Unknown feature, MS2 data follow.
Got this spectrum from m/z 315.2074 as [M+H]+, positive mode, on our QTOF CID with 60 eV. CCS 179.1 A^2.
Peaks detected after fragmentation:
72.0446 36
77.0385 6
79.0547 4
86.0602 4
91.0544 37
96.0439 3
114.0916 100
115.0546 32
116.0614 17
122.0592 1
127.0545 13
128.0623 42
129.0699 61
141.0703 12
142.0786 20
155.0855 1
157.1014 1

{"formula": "C19H26N2O2", "groups": "amide; benzene ring", "smiles": "CCNC(=O)CCCC(=O)N1CC2(CCC2)C1c1ccccc1"}
